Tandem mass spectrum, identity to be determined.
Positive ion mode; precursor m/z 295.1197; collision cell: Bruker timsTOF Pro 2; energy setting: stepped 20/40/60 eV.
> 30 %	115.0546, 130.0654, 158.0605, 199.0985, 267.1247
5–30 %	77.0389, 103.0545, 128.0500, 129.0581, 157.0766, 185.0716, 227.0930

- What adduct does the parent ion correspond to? [M+H]+
- Write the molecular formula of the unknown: C16H14N4O2
- Can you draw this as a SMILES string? O=c1ccc(-c2ccccc2)nn1Cc1noc(C2CC2)n1
